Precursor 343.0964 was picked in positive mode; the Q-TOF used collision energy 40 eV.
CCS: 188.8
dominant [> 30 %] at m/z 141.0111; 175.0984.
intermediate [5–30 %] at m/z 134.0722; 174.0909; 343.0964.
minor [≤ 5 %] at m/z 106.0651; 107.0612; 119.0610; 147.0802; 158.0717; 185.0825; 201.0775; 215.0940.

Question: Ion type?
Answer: [M+H]+
Question: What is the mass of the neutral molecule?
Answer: 342.0884
Question: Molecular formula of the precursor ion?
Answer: C17H16ClN4O2+
Question: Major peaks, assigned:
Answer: 175.0984 C9H11N4+, 141.0111 C7H6ClO+
Question: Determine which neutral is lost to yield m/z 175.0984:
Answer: C8H5ClO2
Question: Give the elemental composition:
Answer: C17H15ClN4O2
Question: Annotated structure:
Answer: Cc1nc(-c2cccc(NC(=O)Cc3ccc(O)cc3Cl)c2)n[nH]1
Question: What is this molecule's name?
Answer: 2-(2-chloro-4-hydroxyphenyl)-N-[3-(5-methyl-1H-1,2,4-triazol-3-yl)phenyl]acetamide
